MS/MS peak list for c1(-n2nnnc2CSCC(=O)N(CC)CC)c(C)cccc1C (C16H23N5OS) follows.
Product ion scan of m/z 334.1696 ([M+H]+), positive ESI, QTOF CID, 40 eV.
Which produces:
86.097|1.00 C5H12N+
191.064|0.52
160.100|0.37
145.075|0.29
147.092|0.26
230.116|0.23
159.092|0.21
132.089|0.20
80.051|0.16
110.097|0.15
72.082|0.15 C4H10N+
130.066|0.08
160.080|0.07 C7H14NOS+
120.081|0.07
131.071|0.05
108.044|0.05
Ion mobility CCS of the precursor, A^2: 179.4
